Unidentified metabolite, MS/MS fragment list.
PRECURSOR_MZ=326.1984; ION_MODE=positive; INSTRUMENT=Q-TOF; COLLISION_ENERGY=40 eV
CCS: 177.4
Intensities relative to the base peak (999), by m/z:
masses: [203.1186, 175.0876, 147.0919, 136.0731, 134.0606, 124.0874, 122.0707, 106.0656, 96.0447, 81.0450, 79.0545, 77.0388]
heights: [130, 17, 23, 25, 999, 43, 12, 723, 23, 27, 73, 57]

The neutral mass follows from [M+H]+ as 326.1984 - 1.0073 = 325.1911 Da.
Q: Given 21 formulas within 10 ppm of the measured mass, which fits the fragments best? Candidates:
C15H24FN5O2 -0.9 ppm, 100%
C16H28N3O2P -2.4 ppm, 99%
C18H23N5O +2.7 ppm, 100%
C17H28ClN3O -3.0 ppm, 93%
C15H27N5OS -7.7 ppm, 100%
Tie-break: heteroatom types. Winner C18H23N5O (+2.7 ppm, RDBE 10); runner-up C15H24FN5O2 needs more element kinds.
Here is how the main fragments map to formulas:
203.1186 C12H15N2O+, loss of C6H9N3
134.0606 C8H8NO+, loss of C10H16N4
106.0656 C7H8N+, loss of C11H16N4O
79.0545 C6H7+, loss of C12H17N5O
77.0388 C6H5+, loss of C12H19N5O
So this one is 1-(2,6-dimethylpyridine-3-carbonyl)-N-methyl-N-[(pyrimidin-2-yl)methyl]pyrrolidin-3-amine, C18H23N5O, with SMILES Cc1ccc(C(=O)N2CCC(N(C)Cc3ncccn3)C2)c(C)n1.
Alternative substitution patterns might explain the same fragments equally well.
